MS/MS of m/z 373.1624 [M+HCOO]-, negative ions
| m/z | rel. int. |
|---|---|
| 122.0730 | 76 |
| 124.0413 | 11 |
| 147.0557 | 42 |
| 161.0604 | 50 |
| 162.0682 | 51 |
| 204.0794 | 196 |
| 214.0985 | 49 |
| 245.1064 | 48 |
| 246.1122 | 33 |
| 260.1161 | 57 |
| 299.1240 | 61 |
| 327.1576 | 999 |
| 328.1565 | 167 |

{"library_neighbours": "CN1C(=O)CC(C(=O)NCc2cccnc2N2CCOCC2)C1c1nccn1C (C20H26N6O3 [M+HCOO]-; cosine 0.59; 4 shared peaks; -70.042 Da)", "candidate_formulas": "C16H20N6O2 (-1.8 ppm), C11H20F4N6O (+2.2 ppm), C14H19F3N6 (+5.7 ppm), C21H25FS (-5.8 ppm); 42 CHNOPSFCl formulas within 10 ppm", "formula": "C16H20N6O2", "neutral_losses": "CH2O2 (formic acid from the adduct) to 327.1576", "rdbe": "10", "smiles": "N1(C)C(=O)CC(C(=O)N2CCCc3n[nH]cc32)C1c1nccn1C", "instrument": "Bruker timsTOF Pro 2", "collision_energy": "40 eV", "ccs": "181.4"}
